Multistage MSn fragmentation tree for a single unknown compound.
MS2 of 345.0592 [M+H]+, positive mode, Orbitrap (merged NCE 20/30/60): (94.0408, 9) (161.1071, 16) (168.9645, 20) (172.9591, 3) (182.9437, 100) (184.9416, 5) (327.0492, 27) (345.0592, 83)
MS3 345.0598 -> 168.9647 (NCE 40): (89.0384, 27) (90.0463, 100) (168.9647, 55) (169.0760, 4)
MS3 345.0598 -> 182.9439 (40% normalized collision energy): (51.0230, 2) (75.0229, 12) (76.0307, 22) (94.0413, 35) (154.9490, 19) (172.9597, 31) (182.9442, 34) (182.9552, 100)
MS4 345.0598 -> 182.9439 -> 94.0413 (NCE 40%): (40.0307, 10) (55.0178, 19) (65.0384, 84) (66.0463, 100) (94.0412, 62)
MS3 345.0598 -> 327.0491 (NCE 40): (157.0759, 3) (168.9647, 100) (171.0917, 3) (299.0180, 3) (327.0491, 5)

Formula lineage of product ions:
C17H18BrN2O+ -(C10H14N2)-> C7H4BrO+
C17H18BrN2O+ -(H2O)-> C17H16BrN2+
{"formula": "C17H17BrN2O", "smiles": "c1cccc(Br)c1C(=O)Nc1ccccc1N1CCCC1"}
